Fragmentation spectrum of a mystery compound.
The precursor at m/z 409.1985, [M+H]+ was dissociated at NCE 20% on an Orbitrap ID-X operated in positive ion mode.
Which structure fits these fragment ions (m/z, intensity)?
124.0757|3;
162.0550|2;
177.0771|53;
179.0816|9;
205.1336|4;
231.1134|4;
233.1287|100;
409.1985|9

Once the [M+H]+ adduct is accounted for, M = 409.1985 - 1.0073 = 408.1912 Da.
Searched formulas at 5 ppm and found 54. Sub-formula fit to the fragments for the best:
C21H24N6O3 +0.6 ppm, 100%
C21H32N2O2S2 +1.7 ppm, 100%
C18H25FN6O4 -2.2 ppm, 100%
Result: C21H24N6O3 (+0.6 ppm, RDBE 13). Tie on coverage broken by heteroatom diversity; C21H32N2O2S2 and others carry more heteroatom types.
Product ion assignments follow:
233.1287 C13H17N2O2+, loss of C8H8N4O
231.1134 C13H15N2O2+, loss of C8H10N4O
205.1336 C12H17N2O+, loss of C9H8N4O2
179.0816 C9H11N2O2+, loss of C12H14N4O
177.0771 C8H9N4O+, loss of C13H16N2O2
Bond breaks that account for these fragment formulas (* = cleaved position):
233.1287 *C1CCN(C(=O)c2noc3c2CCCC3)CC1
231.1134 *C1CCN(C(=O)c2noc3c2CCCC3)CC1
177.0771 *Oc1ncc(-c2cnn(C)c2)cn1
Formula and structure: C21H24N6O3; C1CC(Oc2ncc(-c3cnn(C)c3)cn2)CCN1C(=O)c1noc2c1CCCC2
